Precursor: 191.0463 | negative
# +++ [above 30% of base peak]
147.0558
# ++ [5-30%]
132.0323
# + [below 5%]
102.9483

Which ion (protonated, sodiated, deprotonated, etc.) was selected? [M-H]-
Suggest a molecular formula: C9H8N2O3
Which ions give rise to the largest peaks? 147.0558 C8H7N2O-, 132.0323 C7H4N2O-
What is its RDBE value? 7
Which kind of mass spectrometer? Orbitrap ID-X
Which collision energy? NCE 30%
